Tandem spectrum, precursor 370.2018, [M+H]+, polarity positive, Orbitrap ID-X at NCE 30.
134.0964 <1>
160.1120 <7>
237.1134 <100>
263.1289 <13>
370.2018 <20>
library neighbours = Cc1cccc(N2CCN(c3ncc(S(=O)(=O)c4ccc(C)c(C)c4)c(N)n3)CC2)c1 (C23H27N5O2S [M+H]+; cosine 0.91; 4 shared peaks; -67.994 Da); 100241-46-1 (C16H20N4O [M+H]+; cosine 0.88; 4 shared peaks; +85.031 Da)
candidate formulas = C15H33ClN3O3P (-0.8 ppm), C23H23N5 (-2.2 ppm), C16H29F2NO6 (-4.8 ppm); 22 CHNOPSFCl formulas within 5 ppm
formula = C23H23N5
fragments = 263.1289 C16H15N4+, 237.1134 C14H13N4+, 160.1120 C11H14N+
rdbe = 15
smiles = Cc1ccccc1N1CCN(c2nccn3nc(-c4ccccc4)cc23)CC1
name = 1-(2-METHYLPHENYL)-4-{2-PHENYLPYRAZOLO[1,5-A]PYRAZIN-4-YL}PIPERAZINE
